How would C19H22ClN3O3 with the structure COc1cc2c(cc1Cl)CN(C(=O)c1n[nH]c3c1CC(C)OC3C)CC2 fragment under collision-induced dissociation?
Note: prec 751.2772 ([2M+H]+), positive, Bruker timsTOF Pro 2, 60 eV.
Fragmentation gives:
179.082	999	C9H11N2O2+
198.068	159	C10H13ClNO+
135.057	102
196.053	35	C10H11ClNO+
193.098	34
